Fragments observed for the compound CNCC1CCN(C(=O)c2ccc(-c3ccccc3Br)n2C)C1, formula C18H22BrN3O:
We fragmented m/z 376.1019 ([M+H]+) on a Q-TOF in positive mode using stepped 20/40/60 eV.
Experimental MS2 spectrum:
114.0470 ... 2%
141.1032 ... 11%
154.0660 ... 4%
155.0736 ... 3%
183.0683 ... 2%
192.9655 ... 34%
261.9869 ... 100%
376.1020 ... 16%
CCS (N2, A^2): 182.7
